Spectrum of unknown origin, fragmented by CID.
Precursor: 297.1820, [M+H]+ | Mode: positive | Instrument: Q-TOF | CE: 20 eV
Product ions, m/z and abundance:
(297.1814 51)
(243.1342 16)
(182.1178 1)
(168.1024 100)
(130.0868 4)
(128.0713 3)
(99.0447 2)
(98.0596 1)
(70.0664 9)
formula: C15H24N2O4
smiles: O=C(O)CN(CC1CC1)C1CC(NC(=O)C2CCOC2)C1
